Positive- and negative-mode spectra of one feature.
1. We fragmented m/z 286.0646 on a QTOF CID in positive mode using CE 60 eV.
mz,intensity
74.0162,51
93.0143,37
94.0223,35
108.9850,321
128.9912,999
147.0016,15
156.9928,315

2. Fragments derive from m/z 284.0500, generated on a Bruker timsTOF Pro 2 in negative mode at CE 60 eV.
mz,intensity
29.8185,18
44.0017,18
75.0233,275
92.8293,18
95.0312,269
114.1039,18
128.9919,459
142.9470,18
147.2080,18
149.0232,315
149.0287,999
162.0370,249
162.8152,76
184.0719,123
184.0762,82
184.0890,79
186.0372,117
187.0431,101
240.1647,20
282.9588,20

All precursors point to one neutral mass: 285.0573 from 286.0646 as [M+H]+, 285.0573 from 284.0500 as [M-H]-.
FORMULA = C13H13ClFNO3
FRAGMENTS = from the [M-H]- precursor, 162.0370 C9H5FNO-, 149.0287 C8H4FNO-, 128.9919 C6H3ClF-, 95.0312 C6H4F-, 75.0233 C6H3-
SMILES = O=C(O)CN(CC1CC1)C(=O)c1ccc(F)c(Cl)c1
